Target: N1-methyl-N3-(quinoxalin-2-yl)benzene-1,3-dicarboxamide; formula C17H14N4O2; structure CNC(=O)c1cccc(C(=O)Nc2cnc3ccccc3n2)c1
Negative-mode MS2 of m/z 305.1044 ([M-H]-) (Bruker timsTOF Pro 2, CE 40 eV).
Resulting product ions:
strong: 144.057
medium: 117.045 142.041 248.084 305.103
weak: 246.066
